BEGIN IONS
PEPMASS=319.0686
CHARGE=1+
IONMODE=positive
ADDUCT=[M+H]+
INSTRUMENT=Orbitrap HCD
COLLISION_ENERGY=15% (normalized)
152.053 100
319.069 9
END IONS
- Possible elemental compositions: C13H13ClF6 (+1.0 ppm), C14H14N4OS2 (+1.3 ppm), C9H15FO11 (+4.7 ppm); 43 CHNOPSFCl formulas within 5 ppm
- What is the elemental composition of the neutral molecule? C14H14N4OS2
- Major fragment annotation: 152.053 C8H10NS+
- Canonical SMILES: c1(C)cc(=O)n2nc(CN3CCc4sccc4C3)sc2n1
